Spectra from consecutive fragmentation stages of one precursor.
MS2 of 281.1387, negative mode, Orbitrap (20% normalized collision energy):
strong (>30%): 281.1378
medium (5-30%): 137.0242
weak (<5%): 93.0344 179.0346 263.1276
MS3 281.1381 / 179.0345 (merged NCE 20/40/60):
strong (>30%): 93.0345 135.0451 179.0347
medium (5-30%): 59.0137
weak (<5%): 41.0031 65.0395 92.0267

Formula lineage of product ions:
C15H21O5-, minus C6H14O gives C9H7O4-
ADDUCT	[M-H]-
FORMULA	C15H22O5
NP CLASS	Terpenoids; Sesquiterpenoids
SMILES	CC(C)(O)CCCC(C)(O)c1ccc(C(=O)O)cc1O
NAME	Hydroxysydonic acid
